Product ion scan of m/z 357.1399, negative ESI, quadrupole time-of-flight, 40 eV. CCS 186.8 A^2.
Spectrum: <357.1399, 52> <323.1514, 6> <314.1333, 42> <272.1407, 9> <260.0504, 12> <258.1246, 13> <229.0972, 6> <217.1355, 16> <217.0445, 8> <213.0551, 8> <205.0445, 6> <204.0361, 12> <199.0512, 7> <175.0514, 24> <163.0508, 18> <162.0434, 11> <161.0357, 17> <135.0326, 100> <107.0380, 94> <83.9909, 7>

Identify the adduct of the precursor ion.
[M-H]-
Which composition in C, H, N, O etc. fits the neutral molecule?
C18H22N4O2S
Top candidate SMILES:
O=c1cc(C)c(C(=O)N(Cc2nccs2)C2CC23CCNCC3)c[nH]1
